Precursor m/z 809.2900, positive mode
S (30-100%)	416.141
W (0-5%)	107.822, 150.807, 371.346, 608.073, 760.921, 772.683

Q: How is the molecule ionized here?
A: [2M+Na]+
Q: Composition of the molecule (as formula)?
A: C22H23N3O2S
Q: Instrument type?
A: Bruker timsTOF Pro 2
Q: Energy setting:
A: 40 eV
Q: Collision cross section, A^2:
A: 298.1
